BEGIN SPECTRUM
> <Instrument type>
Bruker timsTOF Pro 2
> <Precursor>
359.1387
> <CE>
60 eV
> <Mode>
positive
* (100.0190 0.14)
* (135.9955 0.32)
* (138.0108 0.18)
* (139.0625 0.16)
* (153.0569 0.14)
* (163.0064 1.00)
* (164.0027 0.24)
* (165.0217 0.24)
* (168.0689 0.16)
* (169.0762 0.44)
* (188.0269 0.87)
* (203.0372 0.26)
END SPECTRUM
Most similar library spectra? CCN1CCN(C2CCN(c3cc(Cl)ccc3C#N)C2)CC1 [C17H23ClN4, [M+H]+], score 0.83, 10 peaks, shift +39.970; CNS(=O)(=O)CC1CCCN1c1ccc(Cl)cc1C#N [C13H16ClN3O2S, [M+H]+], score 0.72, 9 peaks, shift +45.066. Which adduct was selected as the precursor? [M+H]+. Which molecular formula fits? C17H19ClN6O. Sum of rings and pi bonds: 11. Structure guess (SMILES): CN(Cc1cc(=O)[nH]c(N)n1)C1CCN(c2cc(Cl)ccc2C#N)C1.
